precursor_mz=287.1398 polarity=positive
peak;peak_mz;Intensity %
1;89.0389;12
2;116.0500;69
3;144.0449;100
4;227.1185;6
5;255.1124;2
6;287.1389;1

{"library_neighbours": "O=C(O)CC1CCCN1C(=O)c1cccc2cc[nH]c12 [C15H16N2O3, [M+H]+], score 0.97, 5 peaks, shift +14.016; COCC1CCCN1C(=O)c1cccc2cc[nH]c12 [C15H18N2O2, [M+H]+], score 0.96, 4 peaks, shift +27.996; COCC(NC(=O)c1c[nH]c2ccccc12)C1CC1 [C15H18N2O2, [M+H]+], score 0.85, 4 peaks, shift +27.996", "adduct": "[M+H]+", "formula": "C16H18N2O3", "smiles": "C1CCCC1(NC(=O)c1cccc2cc[nH]c12)C(=O)OC", "instrument": "Bruker timsTOF Pro 2", "collision_energy": "stepped 20/40/60 eV", "ccs": "165.2"}
